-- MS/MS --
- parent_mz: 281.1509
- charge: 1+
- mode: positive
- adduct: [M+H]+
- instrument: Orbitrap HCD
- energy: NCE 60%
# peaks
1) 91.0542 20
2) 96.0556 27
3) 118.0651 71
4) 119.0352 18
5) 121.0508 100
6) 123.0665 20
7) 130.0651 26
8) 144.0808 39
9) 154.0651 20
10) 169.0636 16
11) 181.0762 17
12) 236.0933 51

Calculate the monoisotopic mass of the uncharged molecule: 280.1436. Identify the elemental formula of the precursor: C15H17N6+. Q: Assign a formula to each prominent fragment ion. 236.0933 C13H10N5+; 121.0508 C5H5N4+; 118.0651 C8H8N+. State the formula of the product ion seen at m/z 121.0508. C5H5N4+. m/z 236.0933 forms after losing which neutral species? C2H7N. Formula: C15H16N6. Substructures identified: primary amine; aniline nitrogen; benzene ring; pyrazole; pyrimidine. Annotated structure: NCCC1CN(c2ncnc3[nH]ncc23)c2ccccc21.
